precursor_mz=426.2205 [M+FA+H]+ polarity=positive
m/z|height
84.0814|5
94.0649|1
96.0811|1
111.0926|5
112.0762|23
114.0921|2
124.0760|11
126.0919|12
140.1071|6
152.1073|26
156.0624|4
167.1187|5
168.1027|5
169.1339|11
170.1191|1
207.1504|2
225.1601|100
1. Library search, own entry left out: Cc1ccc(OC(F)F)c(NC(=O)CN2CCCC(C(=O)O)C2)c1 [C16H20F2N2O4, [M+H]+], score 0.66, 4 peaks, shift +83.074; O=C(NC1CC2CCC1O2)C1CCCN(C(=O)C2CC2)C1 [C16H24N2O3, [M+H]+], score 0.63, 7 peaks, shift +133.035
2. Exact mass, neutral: 379.2071
3. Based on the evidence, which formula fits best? C20H27F2N3O2
4. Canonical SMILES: CCC(=O)N1CCCC(C(=O)N2CCCN(c3ccc(F)c(F)c3)CC2)C1
5. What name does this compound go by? 1-{3-[4-(3,4-difluorophenyl)-1,4-diazepane-1-carbonyl]piperidin-1-yl}propan-1-one
6. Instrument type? Bruker timsTOF Pro 2
7. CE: 40 eV
8. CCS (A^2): 194.3
